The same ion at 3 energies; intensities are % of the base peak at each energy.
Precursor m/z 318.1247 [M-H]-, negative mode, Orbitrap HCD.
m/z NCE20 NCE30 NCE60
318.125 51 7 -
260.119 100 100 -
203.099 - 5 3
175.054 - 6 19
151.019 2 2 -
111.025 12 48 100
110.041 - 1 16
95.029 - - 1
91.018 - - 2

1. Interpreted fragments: 260.119 C14H15FN3O-
2. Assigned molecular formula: C16H18FN3O3
3. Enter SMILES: O=C(COc1ccc(F)cc1)Nc1cnn(C2CCOCC2)c1
